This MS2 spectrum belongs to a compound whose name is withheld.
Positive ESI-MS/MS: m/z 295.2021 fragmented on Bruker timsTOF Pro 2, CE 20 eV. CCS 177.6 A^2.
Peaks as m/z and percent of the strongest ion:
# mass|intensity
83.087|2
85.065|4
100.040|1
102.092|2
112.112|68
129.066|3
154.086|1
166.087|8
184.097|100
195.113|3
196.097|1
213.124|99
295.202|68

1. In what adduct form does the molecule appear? [M+H]+
2. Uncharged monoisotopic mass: 294.1943
3. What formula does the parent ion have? C16H27N2O3+
4. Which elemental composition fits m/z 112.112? C7H14N+
5. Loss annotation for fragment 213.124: C6H10
6. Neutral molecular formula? C16H26N2O3
7. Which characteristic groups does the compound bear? amide; lactam
8. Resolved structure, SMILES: O=C(NCC1CCCO1)C1CC(=O)N(C2CCCCC2)C1
